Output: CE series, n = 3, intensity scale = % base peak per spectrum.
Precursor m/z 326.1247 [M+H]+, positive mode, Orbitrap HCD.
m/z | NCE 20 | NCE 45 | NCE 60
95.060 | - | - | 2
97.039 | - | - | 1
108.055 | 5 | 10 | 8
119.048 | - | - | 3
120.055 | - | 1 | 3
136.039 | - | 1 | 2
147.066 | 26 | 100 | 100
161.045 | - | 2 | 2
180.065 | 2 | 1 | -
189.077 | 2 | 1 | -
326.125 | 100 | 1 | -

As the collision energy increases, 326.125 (C16H16N5O3+) gives way to 147.066 (C7H7N4+) as the dominant ion.
Predicted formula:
C16H15N5O3
Structure, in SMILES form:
O=C(CCNc1cnc2cnccn12)Nc1ccc2c(c1)OCO2
What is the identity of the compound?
N-(2H-1,3-BENZODIOXOL-5-YL)-3-({IMIDAZO[1,2-A]PYRAZIN-3-YL}AMINO)PROPANAMIDE
